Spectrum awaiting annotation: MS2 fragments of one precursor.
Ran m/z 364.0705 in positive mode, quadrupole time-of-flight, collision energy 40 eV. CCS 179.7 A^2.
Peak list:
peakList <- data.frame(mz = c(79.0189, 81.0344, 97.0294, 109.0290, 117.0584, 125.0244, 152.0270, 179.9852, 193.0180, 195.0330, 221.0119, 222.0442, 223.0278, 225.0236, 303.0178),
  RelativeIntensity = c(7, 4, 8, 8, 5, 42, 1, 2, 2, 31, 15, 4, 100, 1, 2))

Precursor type [M+H]+; M(neutral) = 364.0705 - 1.0073 = 363.0632 Da.
121 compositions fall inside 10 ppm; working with C16H14ClN3O5 (+2.8 ppm; RDBE 11).
Consistent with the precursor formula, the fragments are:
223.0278 C10H8ClN2O2+, loss of C6H7NO3
221.0119 C10H6ClN2O2+, loss of C6H9NO3
195.0330 C9H8ClN2O+, loss of C7H7NO4
125.0244 C6H5O3+, loss of C10H10ClN3O2
109.0290 C6H5O2+, loss of C10H10ClN3O3
97.0294 C5H5O2+, loss of C11H10ClN3O3
79.0189 C5H3O+, loss of C11H12ClN3O4
Annotated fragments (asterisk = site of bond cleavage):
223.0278 *C(=O)c1cc(N2CCNC2=O)ccc1Cl
221.0119 *C(=O)c1cc(N2CCNC2=O)ccc1Cl
195.0330 *c1cc(N2CCNC2=O)ccc1Cl
125.0244 *Cc1ccc(C(=O)O)o1
Conclusion: 5-({[2-chloro-5-(2-oxoimidazolidin-1-yl)phenyl]formamido}methyl)furan-2-carboxylic acid, C16H14ClN3O5, O=C(O)c1ccc(CNC(=O)c2cc(N3CCNC3=O)ccc2Cl)o1.
